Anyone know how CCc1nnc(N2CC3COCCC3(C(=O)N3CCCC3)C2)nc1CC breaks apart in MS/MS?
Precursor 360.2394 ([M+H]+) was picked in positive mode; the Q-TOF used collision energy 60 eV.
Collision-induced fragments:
79.054 = 257 = C6H7+; 107.061 = 307 = C6H7N2+; 153.114 = 335 = C7H13N4+; 165.114 = 999 = C8H13N4+; 191.130 = 312 = C10H15N4+; 203.130 = 216 = C11H15N4+; 217.146 = 273 = C12H17N4+; 261.172 = 479 = C14H21N4O+
CCS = 190.6
